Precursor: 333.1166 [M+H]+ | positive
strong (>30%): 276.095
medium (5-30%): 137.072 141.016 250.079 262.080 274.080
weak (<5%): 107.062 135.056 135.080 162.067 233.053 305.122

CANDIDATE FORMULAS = C11H20N6O2S2 (+1.2 ppm), C16H14F2N4O2 (+2.5 ppm), C9H19F2N4O5P (+9.7 ppm); 73 CHNOPSFCl formulas within 10 ppm
FORMULA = C16H14F2N4O2
PRECURSOR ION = C16H15F2N4O2+
GROUPS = amide; lactam; benzene ring; pyridine; piperazine; aryl fluoride
SMILES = O=C1CN(c2ccc(NC(=O)c3cc(F)ccc3F)cn2)CCN1
NAME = 2,5-difluoro-N-[6-(3-oxopiperazin-1-yl)pyridin-3-yl]benzamide
INSTRUMENT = Bruker timsTOF Pro 2
COLLISION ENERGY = 40 eV
CCS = 181.2
